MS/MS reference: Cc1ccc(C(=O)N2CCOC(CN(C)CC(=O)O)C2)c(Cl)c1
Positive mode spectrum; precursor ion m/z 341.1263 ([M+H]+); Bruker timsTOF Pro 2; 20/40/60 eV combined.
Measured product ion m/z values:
(89.039 0.06) <C7H5+>
(99.000 0.03)
(125.016 0.29) <C7H6Cl+>
(128.071 0.11) <C6H10NO2+>
(153.011 1.00) <C8H6ClO+>
(252.079 0.09) <C13H15ClNO2+>
(295.121 0.06) <C15H20ClN2O2+>
(341.126 0.73) <C16H22ClN2O4+>
Ion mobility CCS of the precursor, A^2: 174.5
